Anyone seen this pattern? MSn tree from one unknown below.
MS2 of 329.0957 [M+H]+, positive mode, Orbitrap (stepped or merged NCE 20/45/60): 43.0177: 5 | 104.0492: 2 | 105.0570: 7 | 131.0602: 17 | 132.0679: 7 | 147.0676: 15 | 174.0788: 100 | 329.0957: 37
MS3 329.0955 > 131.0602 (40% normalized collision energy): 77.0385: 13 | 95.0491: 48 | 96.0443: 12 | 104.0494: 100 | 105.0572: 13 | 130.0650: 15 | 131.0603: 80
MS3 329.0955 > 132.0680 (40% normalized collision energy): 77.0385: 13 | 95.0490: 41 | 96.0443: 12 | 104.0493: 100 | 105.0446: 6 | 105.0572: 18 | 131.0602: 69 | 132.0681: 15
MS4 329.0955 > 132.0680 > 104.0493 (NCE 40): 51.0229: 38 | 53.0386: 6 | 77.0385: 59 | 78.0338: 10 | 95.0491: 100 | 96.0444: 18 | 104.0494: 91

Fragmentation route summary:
C17H17N2O3S+ -(C9H10O3S)-> C8H7N2+
C17H17N2O3S+ -(C9H9O3S)-> C8H8N2+ -(CH2N)-> C7H6N+
Formula: C17H16N2O3S
Smiles: Cc1ncc(-c2ccc(NS(=O)(=O)c3ccccc3C)cc2)o1
